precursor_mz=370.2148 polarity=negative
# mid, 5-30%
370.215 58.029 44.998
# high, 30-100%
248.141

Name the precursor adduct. [M-H]-
Molecular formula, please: C21H29N3O3
Calc. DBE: 9
Candidate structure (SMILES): CC(=O)NCC12CC(C(=O)NCCc3ccccc3)(C1)C1(CCNCC1)O2
MS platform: Orbitrap ID-X
Collision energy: 20% (normalized)
